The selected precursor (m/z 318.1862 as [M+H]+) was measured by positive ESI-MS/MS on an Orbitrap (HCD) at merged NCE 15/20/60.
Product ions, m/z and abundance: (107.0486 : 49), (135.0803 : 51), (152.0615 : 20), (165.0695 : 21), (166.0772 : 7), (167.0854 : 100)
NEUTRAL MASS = 317.1780
FRAGMENTS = 167.0854 C13H11+; 166.0772 C13H10+; 165.0695 C13H9+; 135.0803 C9H11O+; 107.0486 C7H7O+
FORMULA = C22H23NO
SMILES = CCOc1ccc(CNC(c2ccccc2)c2ccccc2)cc1
